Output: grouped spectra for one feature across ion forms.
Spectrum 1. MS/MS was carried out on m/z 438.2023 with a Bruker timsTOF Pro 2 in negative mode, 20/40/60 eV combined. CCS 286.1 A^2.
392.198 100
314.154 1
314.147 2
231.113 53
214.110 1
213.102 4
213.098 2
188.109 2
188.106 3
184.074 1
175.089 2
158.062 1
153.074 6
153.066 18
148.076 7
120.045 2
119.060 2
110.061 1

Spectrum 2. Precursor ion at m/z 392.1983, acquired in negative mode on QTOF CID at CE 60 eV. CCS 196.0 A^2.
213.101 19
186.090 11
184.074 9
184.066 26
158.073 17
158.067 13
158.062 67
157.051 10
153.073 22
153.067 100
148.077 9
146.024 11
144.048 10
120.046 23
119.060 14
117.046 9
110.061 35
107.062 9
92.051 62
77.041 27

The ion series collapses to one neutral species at 393.2041 from 438.2023 as [M+HCOO]-, 393.2056 from 392.1983 as [M-H]-.
{"formula": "C23H27N3O3", "fragments": "from the [M+HCOO]- precursor, 392.198 C23H26N3O3-; 231.113 C13H15N2O2-; 213.102 C13H13N2O-; 153.066 C7H9N2O2-; 148.076 C9H10NO-", "name": "1-benzoyl-N-{[4-(ethylcarbamoyl)phenyl]methyl}piperidine-2-carboxamide", "smiles": "CCNC(=O)c1ccc(CNC(=O)C2CCCCN2C(=O)c2ccccc2)cc1"}
